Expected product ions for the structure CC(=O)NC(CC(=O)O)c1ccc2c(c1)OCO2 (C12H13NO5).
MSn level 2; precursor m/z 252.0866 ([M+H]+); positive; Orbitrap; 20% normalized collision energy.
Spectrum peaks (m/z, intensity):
S (> 30 %): 193.049	151.039
M (5–30 %): 175.039	60.044
